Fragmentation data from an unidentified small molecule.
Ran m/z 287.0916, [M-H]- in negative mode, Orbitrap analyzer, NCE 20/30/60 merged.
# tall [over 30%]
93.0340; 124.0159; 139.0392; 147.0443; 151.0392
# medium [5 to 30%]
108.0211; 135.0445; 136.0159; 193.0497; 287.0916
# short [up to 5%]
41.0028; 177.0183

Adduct [M-H]- -> M = 287.0916 + 1.0073 = 288.0989 Da
18 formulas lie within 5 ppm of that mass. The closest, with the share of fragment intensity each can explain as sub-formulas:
C11H17ClN4O3 -0.1 ppm, 100%
C10H17N4O4P +0.5 ppm, 100%
C9H13FN6O4 +2.2 ppm, 100%
C16H16O5 -3.1 ppm, 100%
Candidate C16H16O5 preferred (-3.1 ppm, RDBE 9); candidates such as C11H17ClN4O3 achieve the same coverage only with more heteroatom kinds.
Breaking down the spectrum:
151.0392 C8H7O3-, loss of C8H8O2
147.0443 C9H7O2-, loss of C7H8O3
139.0392 C7H7O3-, loss of C9H8O2
124.0159 C6H4O3-, loss of C10H11O2
93.0340 C6H5O-, loss of C10H10O4
These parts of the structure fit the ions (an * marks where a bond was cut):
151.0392 *Cc1c(O)cc(O)cc1OC
147.0443 *CCC(=O)c1ccc(O)cc1
139.0392 *c1c(O)cc(O)cc1OC
124.0159 *Oc1cc(O)cc(O)c1*
Pretty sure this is Loureirin D, C16H16O5, SMILES COc1cc(O)cc(O)c1CCC(=O)c1ccc(O)cc1.
Chemical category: Phenylpropanoids and polyketides > Linear 1,3-diarylpropanoids
Which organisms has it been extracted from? Dracaena cochinchinensis
